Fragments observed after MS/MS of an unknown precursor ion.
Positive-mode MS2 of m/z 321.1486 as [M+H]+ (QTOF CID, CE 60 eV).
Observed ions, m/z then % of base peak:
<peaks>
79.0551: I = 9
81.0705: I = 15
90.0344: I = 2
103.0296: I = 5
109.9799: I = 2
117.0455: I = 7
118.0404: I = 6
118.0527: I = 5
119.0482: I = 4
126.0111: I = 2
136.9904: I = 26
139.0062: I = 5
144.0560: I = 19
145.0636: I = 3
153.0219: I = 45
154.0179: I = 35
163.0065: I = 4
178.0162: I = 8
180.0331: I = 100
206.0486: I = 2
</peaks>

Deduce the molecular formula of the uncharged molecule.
C16H21ClN4O
Identify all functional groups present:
amide, aniline nitrogen, nitrile, pyridine, piperazine, aryl chloride
Deduced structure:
CC(C)CCC(=O)N1CCN(c2ncc(C#N)cc2Cl)CC1
Compound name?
5-chloro-6-[4-(4-methylpentanoyl)piperazin-1-yl]pyridine-3-carbonitrile
